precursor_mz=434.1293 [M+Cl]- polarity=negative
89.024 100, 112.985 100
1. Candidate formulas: C12H25N5O10 (-0.6 ppm), C21H22FN3O4 (+1.2 ppm), C15H28Cl2FN5O2 (-1.3 ppm), C11H20F3N9O4 (+2.2 ppm); 57 CHNOPSFCl formulas within 5 ppm
2. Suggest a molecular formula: C21H22FN3O4
3. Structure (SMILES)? CC1(C)Oc2ccc(NC(=O)C(=O)N3CCN(c4ccc(F)cc4)CC3)cc2O1
4. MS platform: Orbitrap ID-X
5. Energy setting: 15% (normalized)
